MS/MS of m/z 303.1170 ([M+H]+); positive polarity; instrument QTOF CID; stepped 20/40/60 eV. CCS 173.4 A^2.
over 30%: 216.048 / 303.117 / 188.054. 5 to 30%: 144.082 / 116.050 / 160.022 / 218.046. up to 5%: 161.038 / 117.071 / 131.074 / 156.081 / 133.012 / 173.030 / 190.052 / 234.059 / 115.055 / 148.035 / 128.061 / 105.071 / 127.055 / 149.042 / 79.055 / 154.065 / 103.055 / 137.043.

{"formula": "C16H18N2O2S", "smiles": "CCc1ccc(-c2nc(C(=O)N3CCOCC3)cs2)cc1", "name": "4-[2-(4-ethylphenyl)-1,3-thiazole-4-carbonyl]morpholine"}
